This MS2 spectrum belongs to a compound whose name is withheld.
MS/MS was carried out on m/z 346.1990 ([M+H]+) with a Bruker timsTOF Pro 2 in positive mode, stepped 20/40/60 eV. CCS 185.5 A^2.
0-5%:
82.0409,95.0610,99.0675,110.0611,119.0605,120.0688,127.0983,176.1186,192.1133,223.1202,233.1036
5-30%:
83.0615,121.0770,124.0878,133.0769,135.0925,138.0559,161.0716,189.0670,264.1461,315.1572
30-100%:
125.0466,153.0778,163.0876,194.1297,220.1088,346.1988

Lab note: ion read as [M+H]+, so M = 346.1990 - 1.0073 = 345.1917 Da.
My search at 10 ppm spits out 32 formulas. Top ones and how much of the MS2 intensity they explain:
C16H23N7O2 +1.2 ppm, 100%
C13H24FN7O3 -2.2 ppm, 81%
C14H28N5O3P -3.6 ppm, 81%
C16H28FN3O2S +9.0 ppm, 82%
The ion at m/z 223.1202 discriminates the candidates: C16H23N7O2 gives C10H15N4O2+, while C16H28FN3O2S offers no subformula.
Preferred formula C16H23N7O2 -- +1.2 ppm, RDBE 9, strongest fragment support.
Observed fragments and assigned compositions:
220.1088 C11H14N3O2+, loss of C5H10N4
194.1297 C10H16N3O+, loss of C6H8N4O
163.0876 C9H11N2O+, loss of C7H13N5O
153.0778 C6H9N4O+, loss of C10H15N3O
125.0466 C4H5N4O+, loss of C12H19N3O
Substructures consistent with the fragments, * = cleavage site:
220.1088 *C(=O)C1CCC(=O)N(C)C1c1nccn1C
194.1297 *C1CCC(=O)N(C)C1c1nccn1C
153.0778 *C(=O)Nc1nc(C)nn1CC
125.0466 *C(=O)Nc1nc(C)nn1*
Correct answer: CCn1nc(C)nc1NC(=O)C1CCC(=O)N(C)C1c1nccn1C with formula C16H23N7O2
